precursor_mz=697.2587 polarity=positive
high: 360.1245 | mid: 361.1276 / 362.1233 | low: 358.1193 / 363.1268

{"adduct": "[2M+Na]+", "formula": "C17H23NO4S", "instrument": "Bruker timsTOF Pro 2", "collision_energy": "20 eV", "ccs": "251.2"}
